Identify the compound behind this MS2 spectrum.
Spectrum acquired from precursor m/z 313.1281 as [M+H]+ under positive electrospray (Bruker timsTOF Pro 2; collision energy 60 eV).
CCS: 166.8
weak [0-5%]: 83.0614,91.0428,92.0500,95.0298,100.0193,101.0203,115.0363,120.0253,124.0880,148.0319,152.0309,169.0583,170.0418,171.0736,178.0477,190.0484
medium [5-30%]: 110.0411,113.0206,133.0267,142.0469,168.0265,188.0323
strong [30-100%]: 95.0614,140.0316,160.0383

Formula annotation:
C14H15F3N4O
Propose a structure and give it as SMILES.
Cc1nc(C(F)(F)F)ccc1C(=O)N(C)Cc1cnn(C)c1
